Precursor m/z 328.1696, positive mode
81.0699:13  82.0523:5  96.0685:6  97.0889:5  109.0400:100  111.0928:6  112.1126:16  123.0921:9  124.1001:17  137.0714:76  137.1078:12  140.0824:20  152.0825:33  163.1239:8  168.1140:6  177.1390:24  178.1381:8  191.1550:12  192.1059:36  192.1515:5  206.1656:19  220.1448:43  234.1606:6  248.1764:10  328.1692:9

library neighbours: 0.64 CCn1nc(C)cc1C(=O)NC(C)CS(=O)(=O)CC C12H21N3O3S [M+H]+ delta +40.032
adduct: [M+H]+
candidate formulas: C15H23ClFN5 (-0.9 ppm), C15H25N3O3S (+2.0 ppm), C10H20F3N7O2 (-2.2 ppm); 35 CHNOPSFCl formulas within 10 ppm
formula: C15H25N3O3S
fragments: 220.1448 C12H18N3O+; 192.1059 C8H18NO2S+; 152.0825 C7H10N3O+; 137.0714 C7H9N2O+; 109.0400 C5H5N2O+
smiles: CCn1nc(C)cc1C(=O)N(C)C1CCCCC1S(C)(=O)=O
instrument: Bruker timsTOF Pro 2
collision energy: 40 eV
ccs: 175.7
